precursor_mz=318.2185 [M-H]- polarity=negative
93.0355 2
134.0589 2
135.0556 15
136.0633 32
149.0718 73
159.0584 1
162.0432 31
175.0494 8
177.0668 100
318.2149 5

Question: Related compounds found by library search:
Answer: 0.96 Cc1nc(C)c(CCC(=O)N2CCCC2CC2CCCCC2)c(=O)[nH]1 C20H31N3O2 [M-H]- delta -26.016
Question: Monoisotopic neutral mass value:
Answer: 319.2260
Question: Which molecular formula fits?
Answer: C18H29N3O2
Question: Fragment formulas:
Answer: 177.0668 C9H9N2O2-; 162.0432 C8H6N2O2-; 149.0718 C8H9N2O-; 136.0633 C7H8N2O-; 135.0556 C7H7N2O-
Question: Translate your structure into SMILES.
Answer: CCCC1CCCN(C(=O)CCc2c(C)nc(C)[nH]c2=O)CC1
Question: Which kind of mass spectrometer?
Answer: Bruker timsTOF Pro 2
Question: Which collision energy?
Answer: 40 eV
Question: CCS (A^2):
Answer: 255.5
